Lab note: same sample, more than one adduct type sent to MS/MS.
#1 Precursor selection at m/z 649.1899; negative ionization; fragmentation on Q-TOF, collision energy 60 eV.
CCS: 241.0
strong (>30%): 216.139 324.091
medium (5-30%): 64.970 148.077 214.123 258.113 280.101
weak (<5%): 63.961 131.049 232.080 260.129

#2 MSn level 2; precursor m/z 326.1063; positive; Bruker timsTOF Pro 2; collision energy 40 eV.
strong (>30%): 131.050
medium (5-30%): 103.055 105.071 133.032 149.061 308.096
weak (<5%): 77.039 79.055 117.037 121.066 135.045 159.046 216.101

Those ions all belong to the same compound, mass 325.0986 from 649.1899 as [2M-H]-, 325.0990 from 326.1063 as [M+H]+.
formula	C15H19NO5S
fragments	from the [2M-H]- precursor, 324.091 C15H18NO5S-; 280.101 C14H18NO3S-; 258.113 C15H16NO3-; 216.139 C14H18NO-; 148.077 C9H10NO-
smiles	O=C(CCc1ccc(C(=O)O)cc1)NCC1CCS(=O)(=O)C1
